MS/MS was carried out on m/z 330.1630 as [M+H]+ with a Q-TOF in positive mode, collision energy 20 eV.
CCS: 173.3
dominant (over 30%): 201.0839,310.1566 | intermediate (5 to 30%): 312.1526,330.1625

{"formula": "C15H21F2N3O3", "smiles": "C1(C(=O)O)CCCN(C(=O)c2nn(CC(C)C)cc2C(F)F)C1"}
